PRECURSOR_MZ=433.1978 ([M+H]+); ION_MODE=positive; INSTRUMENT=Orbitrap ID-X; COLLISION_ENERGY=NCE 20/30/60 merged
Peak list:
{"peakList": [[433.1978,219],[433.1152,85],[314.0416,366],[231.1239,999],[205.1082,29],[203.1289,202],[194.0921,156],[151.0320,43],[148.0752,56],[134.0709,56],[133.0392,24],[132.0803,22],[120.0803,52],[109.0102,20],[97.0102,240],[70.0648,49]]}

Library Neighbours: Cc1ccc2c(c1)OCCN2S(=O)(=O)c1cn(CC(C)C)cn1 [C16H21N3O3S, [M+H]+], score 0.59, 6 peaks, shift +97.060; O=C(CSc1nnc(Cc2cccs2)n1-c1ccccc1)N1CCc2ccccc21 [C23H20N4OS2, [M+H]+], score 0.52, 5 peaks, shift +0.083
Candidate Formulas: C15H28N8O5S (+0.4 ppm), C18H25ClN10O (+0.9 ppm), C23H24N6O3 (-1.1 ppm), C19H35ClF2O4S (-1.7 ppm); 82 CHNOPSFCl formulas within 5 ppm
Formula: C23H24N6O3
Fragments: 231.1239 C12H15N4O+, 203.1289 C11H15N4+, 134.0709 C7H8N3+
Diagnostic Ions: 70.0648 = pyrrolinium (proline/pyrrolidine immonium)
Smiles: COc1ccccc1-c1ccc(=O)n(C2CN(C(=O)c3ccc(N4CCCC4)nn3)C2)n1
